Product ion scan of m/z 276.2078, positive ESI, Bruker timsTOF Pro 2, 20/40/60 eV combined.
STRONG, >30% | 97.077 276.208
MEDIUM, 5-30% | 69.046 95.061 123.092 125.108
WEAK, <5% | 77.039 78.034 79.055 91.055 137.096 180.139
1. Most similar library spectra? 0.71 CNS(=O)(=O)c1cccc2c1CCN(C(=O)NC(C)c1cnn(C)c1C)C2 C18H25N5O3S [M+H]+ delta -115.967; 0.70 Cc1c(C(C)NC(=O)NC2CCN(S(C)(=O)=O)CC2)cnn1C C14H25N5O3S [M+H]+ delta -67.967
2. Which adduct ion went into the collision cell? [M+H]+
3. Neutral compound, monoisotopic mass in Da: 275.1998
4. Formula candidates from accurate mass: C16H25N3O (+2.8 ppm), C14H30NO2P (-3.2 ppm), C13H29N3OS (-9.5 ppm); 6 CHNOPSFCl formulas within 10 ppm
5. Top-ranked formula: C16H25N3O
6. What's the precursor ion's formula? C16H26N3O+
7. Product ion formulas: 123.092 C7H11N2+, 97.077 C5H9N2+, 95.061 C5H7N2+
8. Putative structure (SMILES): CCn1cc(C(C)NC2C3CCOC3C23CCC3)cn1
